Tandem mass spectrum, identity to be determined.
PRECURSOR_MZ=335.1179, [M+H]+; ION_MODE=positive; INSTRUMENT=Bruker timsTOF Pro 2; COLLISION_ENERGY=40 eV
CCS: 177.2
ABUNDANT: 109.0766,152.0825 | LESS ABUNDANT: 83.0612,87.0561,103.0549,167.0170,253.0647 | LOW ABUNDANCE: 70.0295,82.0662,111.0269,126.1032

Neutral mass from [M+H]+: 335.1179 - 1.0073 = 334.1106 Da.
10 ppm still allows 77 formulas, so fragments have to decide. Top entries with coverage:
C13H12F2N8O +1.2 ppm, 100%
C12H19FN4O4S -1.4 ppm, 100%
C15H18N4O3S +2.0 ppm, 100%
C13H23N2O4PS -3.0 ppm, 100%
C13H20FN2O5P +3.7 ppm, 100%
Explained-intensity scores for C15H18N4O3S and C13H12F2N8O are indistinguishable; the molecular formula is C15H18N4O3S (+2.0 ppm, RDBE 9).
My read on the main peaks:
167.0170 C8H7O2S+, loss of C7H12N4O
152.0825 C7H10N3O+, loss of C8H9NO2S
109.0766 C6H9N2+, loss of C9H10N2O3S
87.0561 C3H7N2O+, loss of C12H12N2O2S
83.0612 C4H7N2+, loss of C11H12N2O3S
Hence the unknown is Cc1cnn(CCNC(=O)NC2CS(=O)(=O)c3ccccc32)c1, corresponding to C15H18N4O3S.
Caveat: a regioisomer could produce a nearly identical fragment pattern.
